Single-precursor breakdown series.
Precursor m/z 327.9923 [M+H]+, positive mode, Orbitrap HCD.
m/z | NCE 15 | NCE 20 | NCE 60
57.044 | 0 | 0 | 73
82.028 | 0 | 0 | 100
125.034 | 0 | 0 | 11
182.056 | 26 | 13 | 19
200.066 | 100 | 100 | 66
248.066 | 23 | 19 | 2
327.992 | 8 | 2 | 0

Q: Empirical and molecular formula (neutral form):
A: C11H10BrN3O4
Q: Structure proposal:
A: Cn1c(NC(=O)c2ccc(Br)o2)cc(=O)n(C)c1=O
Q: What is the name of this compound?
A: 5-bromo-N-(1,3-dimethyl-2,6-dioxo-1,2,3,6-tetrahydro-4-pyrimidinyl)-2-furamide
